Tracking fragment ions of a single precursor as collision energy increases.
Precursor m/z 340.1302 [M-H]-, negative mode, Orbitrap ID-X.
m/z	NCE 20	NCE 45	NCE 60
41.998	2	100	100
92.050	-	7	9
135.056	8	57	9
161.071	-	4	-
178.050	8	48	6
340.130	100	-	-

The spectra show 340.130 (C18H18N3O4-) as the strongest signal at low energy, with 41.998 (CNO-) taking its place at high energy.
Q: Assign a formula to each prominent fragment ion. 178.050 C9H8NO3-, 135.056 C7H7N2O-, 41.998 CNO-. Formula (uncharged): C18H19N3O4. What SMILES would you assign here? Cc1ccc(C(=O)NCCNC(=O)c2ccc3c(c2)OCCO3)cn1.
